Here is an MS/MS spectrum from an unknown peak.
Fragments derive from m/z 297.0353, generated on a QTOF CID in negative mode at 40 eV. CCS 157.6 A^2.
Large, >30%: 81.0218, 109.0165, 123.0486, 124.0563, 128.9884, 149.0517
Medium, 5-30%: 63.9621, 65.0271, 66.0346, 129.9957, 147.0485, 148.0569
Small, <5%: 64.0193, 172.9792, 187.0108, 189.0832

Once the [M-H]- adduct is accounted for, M = 297.0353 + 1.0073 = 298.0426 Da.
Accurate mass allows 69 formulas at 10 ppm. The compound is C12H11FN2O4S (+0.7 ppm, 8 rings plus double bonds).
Fragment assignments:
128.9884 C4H3NO2S-, loss of C8H7FNO2
124.0563 C7H7FN-, loss of C5H3NO4S
123.0486 C7H6FN-, loss of C5H4NO4S
109.0165 C5H3NO2-, loss of C7H7FNO2S
81.0218 C4H3NO-, loss of C8H7FNO3S
Structure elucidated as Cc1cc(F)ccc1NS(=O)(=O)c1c[nH]c(C(=O)O)c1; its formula is C12H11FN2O4S.
